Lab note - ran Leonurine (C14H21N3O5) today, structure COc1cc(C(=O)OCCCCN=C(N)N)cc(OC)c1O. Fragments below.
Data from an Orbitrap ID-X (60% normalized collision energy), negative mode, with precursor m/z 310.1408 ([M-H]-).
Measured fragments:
95.0134 999 | 122.0005 107 | 123.0083 355 | 137.0239 303 | 139.0032 644 | 155.0345 83 | 166.9980 163 | 280.0928 109
